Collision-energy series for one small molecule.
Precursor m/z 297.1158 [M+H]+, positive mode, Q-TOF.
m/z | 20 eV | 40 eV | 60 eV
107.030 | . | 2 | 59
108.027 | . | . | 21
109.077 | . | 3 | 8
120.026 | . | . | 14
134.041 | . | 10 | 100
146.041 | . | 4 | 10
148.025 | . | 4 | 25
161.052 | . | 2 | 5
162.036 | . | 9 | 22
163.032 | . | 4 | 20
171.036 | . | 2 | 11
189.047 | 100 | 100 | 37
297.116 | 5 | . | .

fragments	189.047 C10H6FN2O+; 171.036 C10H4FN2+; 120.026 C7H3FN+; 108.027 C6H3FN+; 107.030 C7H4F+
formula	C16H13FN4O
smiles	Cc1ncccc1NC(=O)c1cc(F)ccc1-n1cccn1
